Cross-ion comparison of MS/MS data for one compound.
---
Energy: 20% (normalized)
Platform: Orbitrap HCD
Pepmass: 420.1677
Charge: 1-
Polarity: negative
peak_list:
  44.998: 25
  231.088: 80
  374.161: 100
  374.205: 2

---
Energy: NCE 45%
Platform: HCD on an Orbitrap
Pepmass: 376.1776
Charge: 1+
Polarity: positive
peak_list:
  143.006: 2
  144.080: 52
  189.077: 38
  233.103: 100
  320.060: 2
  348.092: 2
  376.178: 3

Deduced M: 375.1695 from 420.1677 as [M+HCOO]-; 375.1703 from 376.1776 as [M+H]+.
{"formula": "C21H21N5O2", "fragments": "from the [M+H]+ precursor, 233.103 C11H13N4O2+; 189.077 C9H9N4O+; 144.080 C10H10N+", "smiles": "O=c1c2cnc(N3CCOCC3)nc2ccn1CCc1c[nH]c2ccccc12"}
